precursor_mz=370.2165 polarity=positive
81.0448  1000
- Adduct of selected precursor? [M+H]+
- Best-fit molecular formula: C18H31N3O3S
- What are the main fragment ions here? 81.0448 C4H5N2+
- Give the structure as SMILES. CC(C)(C)C1OCCC1CNCc1cnn(C2(C)CCS(=O)(=O)C2)c1
- Which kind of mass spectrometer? Bruker timsTOF Pro 2
- CE: 60 eV
- Collision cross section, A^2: 189.3
